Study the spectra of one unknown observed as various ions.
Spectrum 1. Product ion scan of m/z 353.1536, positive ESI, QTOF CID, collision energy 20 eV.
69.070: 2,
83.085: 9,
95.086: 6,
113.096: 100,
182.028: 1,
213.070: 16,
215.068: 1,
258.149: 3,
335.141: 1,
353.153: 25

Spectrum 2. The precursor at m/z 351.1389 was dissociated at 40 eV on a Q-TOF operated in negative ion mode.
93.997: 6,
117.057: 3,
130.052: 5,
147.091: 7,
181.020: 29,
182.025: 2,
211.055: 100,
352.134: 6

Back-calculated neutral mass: 352.1463 from 353.1536 as [M+H]+, 352.1462 from 351.1389 as [M-H]-.
1. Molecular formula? C17H24N2O4S
2. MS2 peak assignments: from the [M-H]- precursor, 211.055 C9H11N2O2S-, 181.020 C8H7NO2S-, 93.997 CH4NO2S-
3. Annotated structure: CNS(=O)(=O)c1ccc2c(c1)N(C(=O)C1OCCC1C(C)C)CC2
